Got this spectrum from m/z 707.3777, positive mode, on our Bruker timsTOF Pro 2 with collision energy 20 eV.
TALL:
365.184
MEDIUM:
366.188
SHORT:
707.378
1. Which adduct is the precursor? [2M+Na]+
2. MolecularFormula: C20H26N2O3
